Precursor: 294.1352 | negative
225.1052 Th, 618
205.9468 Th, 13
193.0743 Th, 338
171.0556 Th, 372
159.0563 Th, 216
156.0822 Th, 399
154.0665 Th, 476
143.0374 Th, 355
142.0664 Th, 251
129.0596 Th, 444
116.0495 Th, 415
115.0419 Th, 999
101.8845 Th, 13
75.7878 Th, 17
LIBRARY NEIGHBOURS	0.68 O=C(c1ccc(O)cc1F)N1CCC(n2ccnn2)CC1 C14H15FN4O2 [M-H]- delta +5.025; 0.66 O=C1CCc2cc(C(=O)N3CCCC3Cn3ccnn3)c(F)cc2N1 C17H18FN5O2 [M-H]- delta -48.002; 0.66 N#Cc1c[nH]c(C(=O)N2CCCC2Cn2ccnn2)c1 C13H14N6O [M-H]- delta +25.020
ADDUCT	[M-H]-
FORMULA	C16H17N5O
GROUPS	amide, benzene ring, indole, pyrrolidine
SMILES	O=C(c1cccc2[nH]ccc12)N1CCCC1Cn1ccnn1
INSTRUMENT	Bruker timsTOF Pro 2
COLLISION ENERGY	40 eV
CCS	176.7
